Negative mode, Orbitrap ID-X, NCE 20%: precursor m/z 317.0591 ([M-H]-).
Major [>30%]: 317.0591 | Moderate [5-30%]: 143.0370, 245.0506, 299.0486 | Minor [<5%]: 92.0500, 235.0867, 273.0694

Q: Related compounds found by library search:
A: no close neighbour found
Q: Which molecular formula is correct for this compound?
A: C15H14N2O4S
Q: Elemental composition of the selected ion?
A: C15H13N2O4S-
Q: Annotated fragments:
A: 299.0486 C15H11N2O3S-; 273.0694 C14H13N2O2S-; 92.0500 C6H6N-
Q: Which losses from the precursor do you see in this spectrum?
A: H2O (water) to 299.0486
Q: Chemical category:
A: Phenylpropanoids and polyketides > Cinnamic acids and derivatives
Q: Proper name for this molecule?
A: Belinostat
Q: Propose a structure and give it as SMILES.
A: O=C(C=Cc1cccc(S(=O)(=O)Nc2ccccc2)c1)NO
